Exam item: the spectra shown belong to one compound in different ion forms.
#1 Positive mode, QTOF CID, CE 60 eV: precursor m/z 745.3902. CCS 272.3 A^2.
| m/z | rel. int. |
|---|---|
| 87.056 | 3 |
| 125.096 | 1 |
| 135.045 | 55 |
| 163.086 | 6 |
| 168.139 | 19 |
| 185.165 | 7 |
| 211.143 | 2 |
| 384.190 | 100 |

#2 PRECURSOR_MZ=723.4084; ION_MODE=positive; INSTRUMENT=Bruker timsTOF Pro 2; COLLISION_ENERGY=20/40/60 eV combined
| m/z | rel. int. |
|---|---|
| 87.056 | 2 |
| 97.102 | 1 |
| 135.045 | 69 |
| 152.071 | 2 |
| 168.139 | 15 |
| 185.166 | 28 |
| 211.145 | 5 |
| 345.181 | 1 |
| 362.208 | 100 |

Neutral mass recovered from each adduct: 361.2005 from 745.3902 as [2M+Na]+, 361.2006 from 723.4084 as [2M+H]+.
formula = C19H27N3O4
fragments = from the [2M+H]+ precursor, 362.208 C19H28N3O4+; 211.145 C11H19N2O2+; 185.166 C10H21N2O+; 168.139 C10H18NO+; 135.045 C8H7O2+
name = N-[2-({[(1,3-dioxaindan-5-yl)methyl]carbamoyl}amino)ethyl]-2-cyclohexylacetamide
smiles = C1CCCC(CC(=O)NCCNC(=O)NCc2ccc3c(c2)OCO3)C1
